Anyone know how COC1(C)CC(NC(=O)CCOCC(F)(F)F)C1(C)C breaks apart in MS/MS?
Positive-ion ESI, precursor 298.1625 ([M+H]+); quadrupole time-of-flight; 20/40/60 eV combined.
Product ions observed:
Peak: 65.0387 / 2 "C5H5+"
Peak: 67.0544 / 20 "C5H7+"
Peak: 77.0386 / 3
Peak: 91.0542 / 3 "C7H7+"
Peak: 93.0700 / 10 "C7H9+"
Peak: 95.0858 / 100 "C7H11+"
Peak: 127.1123 / 42 "C8H15O+"
Peak: 172.0591 / 5 "C5H9F3NO2+"
Peak: 298.1630 / 54 "C13H23F3NO3+"
CCS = 168.5
